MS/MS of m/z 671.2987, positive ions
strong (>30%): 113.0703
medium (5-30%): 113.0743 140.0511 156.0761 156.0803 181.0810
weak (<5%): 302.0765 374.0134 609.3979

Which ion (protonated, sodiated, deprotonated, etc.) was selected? [2M+H]+. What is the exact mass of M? 335.1445. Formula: C17H19F2N3O2. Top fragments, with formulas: 181.0810 C11H11F2+, 156.0803 C11H10N+, 156.0761 C6H10N3O2+, 113.0703 C5H9N2O+. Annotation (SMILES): c1cc(F)cc(F)c1C1(NC(=O)NCc2cc(C)on2)CCCC1. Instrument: Bruker timsTOF Pro 2. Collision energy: 40 eV. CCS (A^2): 236.2.
